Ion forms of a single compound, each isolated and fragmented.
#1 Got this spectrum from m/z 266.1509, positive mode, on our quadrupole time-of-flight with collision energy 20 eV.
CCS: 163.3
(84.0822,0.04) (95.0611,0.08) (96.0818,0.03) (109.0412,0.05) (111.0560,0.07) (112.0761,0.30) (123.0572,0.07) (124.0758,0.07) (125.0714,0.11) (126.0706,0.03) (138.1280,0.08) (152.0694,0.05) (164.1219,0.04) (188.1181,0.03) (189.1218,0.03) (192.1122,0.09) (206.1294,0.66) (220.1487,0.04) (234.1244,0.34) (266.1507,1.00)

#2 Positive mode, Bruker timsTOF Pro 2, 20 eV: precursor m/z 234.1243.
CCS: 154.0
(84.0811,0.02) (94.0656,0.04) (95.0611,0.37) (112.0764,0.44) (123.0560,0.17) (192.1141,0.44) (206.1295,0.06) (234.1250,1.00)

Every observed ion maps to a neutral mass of 265.1436 from 266.1509 as [M+H]+, 265.1432 from 234.1243 as [M+H-CH3OH]+.
{"formula": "C13H19N3O3", "fragments": "from the [M+H]+ precursor, 234.1244 C12H16N3O2+, 206.1294 C11H16N3O+, 192.1122 C10H14N3O+, 125.0714 C6H9N2O+, 112.0761 C6H10NO+", "smiles": "c1nn(C)cc1C(OC)C(=O)N1CCC2CC2(O)C1", "name": "rac-1-[(1R,6R)-1-hydroxy-3-azabicyclo[4.1.0]heptan-3-yl]-2-methoxy-2-(1-methyl-1H-pyrazol-4-yl)ethan-1-one"}
